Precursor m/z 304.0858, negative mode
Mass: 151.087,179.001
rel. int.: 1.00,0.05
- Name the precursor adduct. [M-H]-
- Neutral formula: C15H16ClN3O2
- Report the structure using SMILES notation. O=C(Nc1nnc(-c2ccccc2Cl)o1)C1CCCCC1
- Identified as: N-[5-(2-chlorophenyl)-1,3,4-oxadiazol-2-yl]cyclohexanecarboxamide
- Instrument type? Orbitrap ID-X
- CE: NCE 60%
